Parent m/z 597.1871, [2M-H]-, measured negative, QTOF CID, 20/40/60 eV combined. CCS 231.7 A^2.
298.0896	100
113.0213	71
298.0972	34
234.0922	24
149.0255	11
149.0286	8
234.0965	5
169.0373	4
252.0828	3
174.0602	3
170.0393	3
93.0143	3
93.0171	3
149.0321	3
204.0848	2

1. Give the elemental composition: C14H15F2NO4
2. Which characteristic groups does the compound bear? carboxylic acid, amide, benzene ring, aryl fluoride
3. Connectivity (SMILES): O=C(O)CN(C(=O)c1cc(F)ccc1F)C1CCOCC1
4. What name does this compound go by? 2-[1-(2,5-difluorophenyl)-N-(oxan-4-yl)formamido]acetic acid
